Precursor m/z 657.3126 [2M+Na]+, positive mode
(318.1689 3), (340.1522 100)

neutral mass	317.1627
formula	C18H23NO4
name	1-[1-(3-methoxy-4-methylphenyl)cyclopropanecarbonyl]piperidine-3-carboxylic acid
smiles	COc1cc(C2(C(=O)N3CCCC(C(=O)O)C3)CC2)ccc1C
instrument	Bruker timsTOF Pro 2
collision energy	20 eV
ccs	244.3
